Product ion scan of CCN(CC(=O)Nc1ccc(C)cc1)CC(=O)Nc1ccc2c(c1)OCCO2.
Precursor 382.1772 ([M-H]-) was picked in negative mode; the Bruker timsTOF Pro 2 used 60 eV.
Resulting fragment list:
94.030, 32
104.050, 3
106.067, 72
122.025, 100
149.012, 13
CCS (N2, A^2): 201.3
